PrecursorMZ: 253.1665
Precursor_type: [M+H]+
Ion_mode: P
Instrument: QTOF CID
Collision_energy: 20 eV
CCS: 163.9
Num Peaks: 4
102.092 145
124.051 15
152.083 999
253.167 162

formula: C12H20N4O2
fragments: 152.083 C7H10N3O+; 102.092 C5H12NO+
groups: alcohol; urea; pyrrolidine; pyrazole
smiles: CCc1cc(NC(=O)N2CCC(CO)C2)n(C)n1
